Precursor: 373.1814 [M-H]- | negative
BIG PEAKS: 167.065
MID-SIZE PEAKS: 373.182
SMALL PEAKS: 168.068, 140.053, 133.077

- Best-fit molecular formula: C18H26N6OS
- What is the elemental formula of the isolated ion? C18H25N6OS-
- Key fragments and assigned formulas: 167.065 C8H11N2S-; 140.053 C7H10NS-
- Which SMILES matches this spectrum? CC1CCc2nc(NC(=O)Nc3ccn(C4CCN(C)CC4)n3)sc2C1
- Which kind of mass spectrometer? Bruker timsTOF Pro 2
- Energy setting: 20/40/60 eV combined
- Collision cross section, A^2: 198.6
